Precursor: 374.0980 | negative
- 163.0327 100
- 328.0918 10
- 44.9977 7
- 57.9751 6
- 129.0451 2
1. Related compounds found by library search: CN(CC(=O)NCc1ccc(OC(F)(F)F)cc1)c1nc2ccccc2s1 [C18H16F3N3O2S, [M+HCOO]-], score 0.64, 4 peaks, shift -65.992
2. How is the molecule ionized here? [M+HCOO]-
3. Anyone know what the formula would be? C17H16FN3OS
4. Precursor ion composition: C18H17FN3O3S-
5. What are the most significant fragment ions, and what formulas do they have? 328.0918 C17H15FN3OS-
6. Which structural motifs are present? amide; nitrile; thioether; benzene ring; pyridine; aryl fluoride
7. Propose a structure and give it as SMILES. Cc1cc(C)c(C#N)c(SCCC(=O)Nc2ccc(F)cc2)n1
8. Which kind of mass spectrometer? Orbitrap ID-X
9. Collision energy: stepped or merged NCE 15/20/60
